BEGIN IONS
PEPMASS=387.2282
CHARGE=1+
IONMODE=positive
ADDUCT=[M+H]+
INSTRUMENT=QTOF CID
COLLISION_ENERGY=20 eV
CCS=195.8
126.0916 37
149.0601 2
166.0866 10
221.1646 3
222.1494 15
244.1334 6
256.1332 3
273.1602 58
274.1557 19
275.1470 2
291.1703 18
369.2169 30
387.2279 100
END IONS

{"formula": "C22H30N2O4", "smiles": "O=C(NCC(C(=O)O)c1ccccc1)C1CCC(NC(=O)C2CCCC2)CC1"}
